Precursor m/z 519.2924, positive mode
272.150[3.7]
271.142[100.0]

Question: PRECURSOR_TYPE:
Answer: [2M+Na]+
Question: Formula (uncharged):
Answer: C14H20N2O2
Question: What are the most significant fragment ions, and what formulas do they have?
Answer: 271.142 C14H20N2NaO2+
Question: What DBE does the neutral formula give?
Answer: 6
Question: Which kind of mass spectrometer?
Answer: Bruker timsTOF Pro 2
Question: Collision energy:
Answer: 20/40 eV combined
Question: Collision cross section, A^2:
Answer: 233.8
